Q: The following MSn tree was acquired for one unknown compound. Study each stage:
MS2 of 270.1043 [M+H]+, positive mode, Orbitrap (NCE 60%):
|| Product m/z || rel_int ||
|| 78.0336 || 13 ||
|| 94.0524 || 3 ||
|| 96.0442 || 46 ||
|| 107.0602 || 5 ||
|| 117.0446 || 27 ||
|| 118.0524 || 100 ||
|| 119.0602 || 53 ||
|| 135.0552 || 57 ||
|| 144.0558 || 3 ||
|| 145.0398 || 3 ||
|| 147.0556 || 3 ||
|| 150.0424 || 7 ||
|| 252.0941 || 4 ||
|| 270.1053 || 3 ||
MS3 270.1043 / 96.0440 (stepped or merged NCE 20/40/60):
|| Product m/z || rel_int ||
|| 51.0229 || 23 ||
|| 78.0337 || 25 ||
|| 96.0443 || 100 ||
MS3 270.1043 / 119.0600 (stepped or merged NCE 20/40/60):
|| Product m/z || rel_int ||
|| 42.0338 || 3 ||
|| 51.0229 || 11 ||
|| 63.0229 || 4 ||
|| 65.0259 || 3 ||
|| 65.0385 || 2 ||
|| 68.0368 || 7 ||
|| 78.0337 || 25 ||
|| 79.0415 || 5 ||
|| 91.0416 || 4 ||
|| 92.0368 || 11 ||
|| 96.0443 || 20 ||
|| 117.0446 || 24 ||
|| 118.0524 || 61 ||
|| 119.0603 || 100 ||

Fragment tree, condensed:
C15H13FN3O+, minus C8H6FNO gives C7H7N2+
FORMULA	C15H12FN3O
SMILES	Cc1cc(F)ccc1NC(=O)c1ccc2nccn2c1
NAME	N-(4-fluoro-2-methylphenyl)imidazo[1,2-a]pyridine-6-carboxamide
